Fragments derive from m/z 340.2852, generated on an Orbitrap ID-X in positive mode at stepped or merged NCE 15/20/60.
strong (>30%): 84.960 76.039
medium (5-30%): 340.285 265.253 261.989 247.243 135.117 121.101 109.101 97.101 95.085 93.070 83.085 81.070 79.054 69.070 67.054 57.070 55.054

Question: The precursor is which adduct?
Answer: [M+H]+
Question: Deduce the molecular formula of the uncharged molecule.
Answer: C20H37NO3
Question: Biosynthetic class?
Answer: Fatty acids > Fatty amides > N-acyl amines
Question: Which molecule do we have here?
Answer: N-oleoylglycine
Question: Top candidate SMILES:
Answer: CCCCCCCCC=CCCCCCCCC(=O)NCC(=O)O
